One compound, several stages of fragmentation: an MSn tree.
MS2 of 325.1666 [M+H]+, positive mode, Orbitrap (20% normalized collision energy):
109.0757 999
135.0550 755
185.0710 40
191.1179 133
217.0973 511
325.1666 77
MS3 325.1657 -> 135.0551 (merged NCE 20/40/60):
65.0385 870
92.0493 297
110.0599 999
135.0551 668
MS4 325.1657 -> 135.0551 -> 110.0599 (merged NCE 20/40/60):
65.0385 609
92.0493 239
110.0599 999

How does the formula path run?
C18H21N4O2+ -(C11H14N2O)-> C7H7N2O+
Formula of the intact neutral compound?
C18H20N4O2
Structure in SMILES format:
COCCn1cc(NC(=O)NCc2ccccn2)c2ccccc21
